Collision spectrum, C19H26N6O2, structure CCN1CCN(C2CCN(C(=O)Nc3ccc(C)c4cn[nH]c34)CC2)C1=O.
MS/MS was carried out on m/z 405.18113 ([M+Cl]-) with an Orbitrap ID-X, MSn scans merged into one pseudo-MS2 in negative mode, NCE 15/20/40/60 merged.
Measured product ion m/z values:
WEAK, below 5%:
129.04593 [C8H5N2-]; 142.04108 [C8H4N3-]; 143.04896 [C8H5N3-]; 157.02831
MEDIUM, 5-30%:
41.99838 [CNO-]; 117.04594 [C7H5N2-]; 171.04391; 369.20569 [C19H25N6O2-]; 405.18292
STRONG, above 30% of base peak:
172.05165 [C9H6N3O-]
